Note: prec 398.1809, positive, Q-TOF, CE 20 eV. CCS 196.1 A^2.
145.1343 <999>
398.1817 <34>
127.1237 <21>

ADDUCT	[M+H]+
FORMULA	C18H22F3N5O2
PRECURSOR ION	C18H23F3N5O2+
SMILES	CC(O)CN1CCN(C(=O)Nc2cnn(-c3ccccc3)c2C(F)(F)F)CC1
